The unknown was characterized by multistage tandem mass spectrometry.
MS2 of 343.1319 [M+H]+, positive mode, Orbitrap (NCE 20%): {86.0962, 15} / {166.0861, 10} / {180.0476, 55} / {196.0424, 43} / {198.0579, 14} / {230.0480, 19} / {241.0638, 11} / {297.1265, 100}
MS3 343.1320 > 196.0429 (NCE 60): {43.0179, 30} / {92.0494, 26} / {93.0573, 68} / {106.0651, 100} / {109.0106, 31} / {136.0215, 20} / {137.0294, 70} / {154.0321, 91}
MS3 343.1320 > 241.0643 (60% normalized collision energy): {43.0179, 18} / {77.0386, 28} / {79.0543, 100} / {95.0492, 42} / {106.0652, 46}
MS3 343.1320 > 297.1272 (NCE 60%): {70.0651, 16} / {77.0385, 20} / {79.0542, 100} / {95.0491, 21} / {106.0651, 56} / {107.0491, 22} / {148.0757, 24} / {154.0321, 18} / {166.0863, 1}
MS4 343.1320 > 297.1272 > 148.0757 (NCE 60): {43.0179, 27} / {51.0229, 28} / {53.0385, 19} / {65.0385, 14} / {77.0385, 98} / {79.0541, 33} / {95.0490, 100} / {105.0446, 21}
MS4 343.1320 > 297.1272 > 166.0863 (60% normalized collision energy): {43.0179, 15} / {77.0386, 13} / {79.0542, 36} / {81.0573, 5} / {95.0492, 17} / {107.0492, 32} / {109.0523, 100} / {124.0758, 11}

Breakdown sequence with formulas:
C15H23N2O5S+ -(C6H13NO3)-> C9H10NO2S+
C15H23N2O5S+ -(C5H10O2)-> C10H13N2O3S+
C15H23N2O5S+ -(CH2O2)-> C14H21N2O3S+ -(C5H11NO2S)-> C9H10NO+
Elemental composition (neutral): C15H22N2O5S. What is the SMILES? CC(=O)Nc1cc(S(=O)(=O)NC(CC(C)C)C(=O)O)ccc1C.
